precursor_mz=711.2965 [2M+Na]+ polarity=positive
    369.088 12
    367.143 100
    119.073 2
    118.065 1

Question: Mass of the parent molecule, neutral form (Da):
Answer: 344.1536
Question: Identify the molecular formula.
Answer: C19H21FN2O3
Question: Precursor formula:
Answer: C38H42F2N4NaO6+
Question: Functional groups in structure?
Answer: amide, benzene ring, aryl fluoride
Question: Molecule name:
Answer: N-[({4-[(3-fluorophenyl)methoxy]-2-methylphenyl}carbamoyl)methyl]propanamide
Question: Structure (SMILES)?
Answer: CCC(=O)NCC(=O)Nc1ccc(OCc2cccc(F)c2)cc1C
Question: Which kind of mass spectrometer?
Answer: Bruker timsTOF Pro 2
Question: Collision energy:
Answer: 40 eV
Question: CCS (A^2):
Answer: 254.0
